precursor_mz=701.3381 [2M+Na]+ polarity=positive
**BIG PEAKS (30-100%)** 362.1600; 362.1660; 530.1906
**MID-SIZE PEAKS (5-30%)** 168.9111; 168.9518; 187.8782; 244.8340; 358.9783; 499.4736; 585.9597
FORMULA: C15H25N5O2S
INSTRUMENT: Bruker timsTOF Pro 2
COLLISION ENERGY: 40 eV
CCS: 259.8
